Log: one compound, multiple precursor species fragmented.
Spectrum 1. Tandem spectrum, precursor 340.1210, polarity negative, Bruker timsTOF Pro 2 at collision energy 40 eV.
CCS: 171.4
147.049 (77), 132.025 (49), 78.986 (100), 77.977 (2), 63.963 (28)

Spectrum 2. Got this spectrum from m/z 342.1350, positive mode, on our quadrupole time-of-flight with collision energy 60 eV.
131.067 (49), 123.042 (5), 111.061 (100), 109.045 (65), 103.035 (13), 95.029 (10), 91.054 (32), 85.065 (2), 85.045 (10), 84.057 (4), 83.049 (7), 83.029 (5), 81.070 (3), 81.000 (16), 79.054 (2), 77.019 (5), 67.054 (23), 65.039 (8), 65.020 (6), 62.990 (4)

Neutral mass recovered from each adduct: 341.1283 from 340.1210 as [M-H]-, 341.1277 from 342.1350 as [M+H]+.
{"formula": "C14H22F3NO3S", "fragments": "from the [M+H]+ precursor, 131.067 C7H9F2+, 111.061 C7H8F+, 109.045 C7H6F+, 81.000 CH5O2S+, 67.054 C5H7+", "smiles": "CS(=O)(=O)CC1(CC(=O)NC2CCCCC2C(F)(F)F)CC1"}
